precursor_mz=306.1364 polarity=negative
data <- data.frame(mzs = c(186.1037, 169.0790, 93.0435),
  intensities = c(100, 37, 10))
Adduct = [M-H]-
Candidate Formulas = C17H17N5O (+1.2 ppm), C9H21N7O3S (+3.3 ppm), C15H22N3O2P (-4.2 ppm), C11H21F4NO4 (+9.8 ppm); 25 CHNOPSFCl formulas within 10 ppm
Formula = C17H17N5O
Fragments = 186.1037 C11H12N3-; 169.0790 C11H9N2-
Smiles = CC(NC(=O)Nc1ccncc1)c1nc(-c2ccccc2)c[nH]1
Instrument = Bruker timsTOF Pro 2
Collision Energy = 20/40/60 eV combined
Ccs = 187.7
